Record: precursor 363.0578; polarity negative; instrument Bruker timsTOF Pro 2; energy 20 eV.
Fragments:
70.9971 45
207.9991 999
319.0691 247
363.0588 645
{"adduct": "[M-H]-", "neutral_mass": "364.0648", "formula": "C17H17ClN2O3S", "smiles": "s1c(-c2ccc(Cl)cc2)nc(C)c1C(=O)N1CCCC(C(=O)O)C1"}
